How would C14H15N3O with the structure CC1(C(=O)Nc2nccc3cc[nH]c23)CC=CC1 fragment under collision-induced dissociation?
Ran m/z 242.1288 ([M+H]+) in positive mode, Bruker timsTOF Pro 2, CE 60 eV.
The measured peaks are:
strong (>30%): 117.0456 [C7H5N2+] 90.0347 [C6H4N+] 81.0710 [C6H9+] 79.0553 [C6H7+] 77.0395 [C6H5+]
medium (5-30%): 134.0718 [C7H8N3+]
weak (<5%): 160.0511 [C8H6N3O+] 144.0568 [C8H6N3+] 92.0507 [C6H6N+]
